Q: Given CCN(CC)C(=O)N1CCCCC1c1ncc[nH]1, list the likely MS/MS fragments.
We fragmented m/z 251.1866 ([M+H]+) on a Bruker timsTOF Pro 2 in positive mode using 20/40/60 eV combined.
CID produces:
178.098, 999 | 100.076, 419 | 72.045, 148 | 251.187, 141 | 107.061, 117 | 108.068, 98
135.092, 87 | 84.081, 80 | 81.045, 62 | 74.097, 54 | 168.114, 54 | 82.053, 46
CCS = 156.7
